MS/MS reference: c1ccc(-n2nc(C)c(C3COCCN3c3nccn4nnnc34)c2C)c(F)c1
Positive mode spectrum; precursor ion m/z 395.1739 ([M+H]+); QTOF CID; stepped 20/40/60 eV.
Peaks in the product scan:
395.1751:24 367.1687:100 233.1095:63 217.1122:25 216.0949:21 205.0839:14 203.0990:41 191.0989:86 177.0784:26 152.0826:67 136.0583:40 135.0655:78 124.0518:21 108.0557:19 96.0566:13 94.0410:14
